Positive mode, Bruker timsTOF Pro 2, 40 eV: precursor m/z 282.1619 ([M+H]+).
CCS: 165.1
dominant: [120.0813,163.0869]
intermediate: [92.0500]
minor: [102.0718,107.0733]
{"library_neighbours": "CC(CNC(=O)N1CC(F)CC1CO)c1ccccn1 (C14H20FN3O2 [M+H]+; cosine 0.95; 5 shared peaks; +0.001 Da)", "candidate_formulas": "C16H24ClNO (-0.1 ppm), C11H21F2N3O3 (-1.7 ppm), C14H20FN3O2 (+2.4 ppm), C13H25ClFNO2 (-4.1 ppm), C9H21ClFN7 (+5.4 ppm); 13 CHNOPSFCl formulas within 10 ppm", "formula": "C14H20FN3O2", "fragments": "163.0869 C9H11N2O+; 120.0813 C8H10N+; 92.0500 C6H6N+", "smiles": "Cc1cccnc1CCNC(=O)N1CC(F)CC1CO"}
